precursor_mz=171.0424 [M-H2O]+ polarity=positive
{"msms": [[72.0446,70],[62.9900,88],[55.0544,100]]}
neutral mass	189.0538
candidate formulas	C6H11ClF3N (+1.6 ppm), C9H7N3O2 (-1.7 ppm)
formula	C9H7N3O2
rdbe	8
instrument	Orbitrap ID-X
collision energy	NCE 60
